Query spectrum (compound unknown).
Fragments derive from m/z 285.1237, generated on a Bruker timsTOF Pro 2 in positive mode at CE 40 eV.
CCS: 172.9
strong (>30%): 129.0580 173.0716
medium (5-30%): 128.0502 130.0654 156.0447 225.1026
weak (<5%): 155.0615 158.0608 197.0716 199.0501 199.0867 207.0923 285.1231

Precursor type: [M+H]+. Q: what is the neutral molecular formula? C16H16N2O3. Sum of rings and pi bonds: 10. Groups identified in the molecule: carboxylic acid; amide; benzene ring; pyridine. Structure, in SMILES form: O=C(O)CC(NC(=O)c1ccc2ncccc2c1)C1CC1.
